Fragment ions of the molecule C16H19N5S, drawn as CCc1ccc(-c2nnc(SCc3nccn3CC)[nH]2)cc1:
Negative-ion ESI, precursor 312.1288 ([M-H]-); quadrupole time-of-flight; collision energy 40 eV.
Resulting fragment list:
203.052 : 65 C10H9N3S-, 175.046 : 100, 160.024 : 14, 130.067 : 19
Collision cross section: 180.3
